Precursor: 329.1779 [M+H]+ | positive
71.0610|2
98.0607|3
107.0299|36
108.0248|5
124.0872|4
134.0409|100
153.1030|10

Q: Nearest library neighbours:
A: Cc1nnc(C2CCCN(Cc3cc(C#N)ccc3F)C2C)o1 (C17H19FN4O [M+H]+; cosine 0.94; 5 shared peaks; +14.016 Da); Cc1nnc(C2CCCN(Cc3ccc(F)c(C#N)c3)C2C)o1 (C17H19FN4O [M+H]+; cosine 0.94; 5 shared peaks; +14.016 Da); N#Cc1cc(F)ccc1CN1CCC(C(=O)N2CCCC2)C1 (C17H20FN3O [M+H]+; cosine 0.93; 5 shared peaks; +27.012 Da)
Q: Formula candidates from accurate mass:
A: C10H23ClF2N8 (+1.2 ppm), C15H22F2N4O2 (-1.4 ppm), C18H21FN4O (+2.1 ppm); 39 CHNOPSFCl formulas within 10 ppm
Q: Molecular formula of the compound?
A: C18H21FN4O
Q: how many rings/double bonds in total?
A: 10
Q: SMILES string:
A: CCc1nnc(C2CCCN(Cc3ccc(F)c(C#N)c3)C2C)o1
Q: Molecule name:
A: 5-{[(2S,3S)-3-(5-ethyl-1,3,4-oxadiazol-2-yl)-2-methylpiperidin-1-yl]methyl}-2-fluorobenzonitrile
Q: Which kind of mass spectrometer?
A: Bruker timsTOF Pro 2
Q: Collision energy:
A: 60 eV
Q: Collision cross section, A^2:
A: 182.1
